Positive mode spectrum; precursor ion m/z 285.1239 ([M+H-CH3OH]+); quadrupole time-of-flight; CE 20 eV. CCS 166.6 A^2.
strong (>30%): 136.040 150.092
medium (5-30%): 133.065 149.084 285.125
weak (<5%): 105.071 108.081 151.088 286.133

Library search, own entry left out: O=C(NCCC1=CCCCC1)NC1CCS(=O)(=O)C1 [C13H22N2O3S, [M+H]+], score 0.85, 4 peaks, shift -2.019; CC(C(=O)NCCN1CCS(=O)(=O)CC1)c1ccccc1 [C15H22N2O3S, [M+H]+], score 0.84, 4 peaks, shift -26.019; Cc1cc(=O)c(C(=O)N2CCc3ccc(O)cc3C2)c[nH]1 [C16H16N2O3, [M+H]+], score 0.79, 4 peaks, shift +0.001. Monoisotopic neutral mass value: 316.1423. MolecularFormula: C17H20N2O4. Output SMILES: COCc1ccc(C2CCCN2C(=O)c2c[nH]c(C)cc2=O)o1. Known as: 5-{2-[5-(methoxymethyl)furan-2-yl]pyrrolidine-1-carbonyl}-2-methyl-1,4-dihydropyridin-4-one.
